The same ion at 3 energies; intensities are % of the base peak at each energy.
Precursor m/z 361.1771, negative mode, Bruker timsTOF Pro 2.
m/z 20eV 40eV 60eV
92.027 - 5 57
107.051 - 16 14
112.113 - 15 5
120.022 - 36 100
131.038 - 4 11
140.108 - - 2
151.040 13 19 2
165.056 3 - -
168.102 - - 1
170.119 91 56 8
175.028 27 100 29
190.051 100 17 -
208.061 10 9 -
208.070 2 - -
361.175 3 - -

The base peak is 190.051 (C10H8NO3-) when the collision energy is low and 120.022 (C7H4O2-) when it is high.
adduct: [M-H]-
fragments: 208.061 C10H10NO4-; 190.051 C10H8NO3-; 170.119 C9H16NO2-; 151.040 C8H7O3-; 131.038 C8H5NO-; 120.022 C7H4O2-; 112.113 C7H14N-; 107.051 C7H7O-
formula: C19H26N2O5
smiles: COc1ccc(C(=O)NCC(=O)OCC(=O)NC2CCCCC2C)cc1
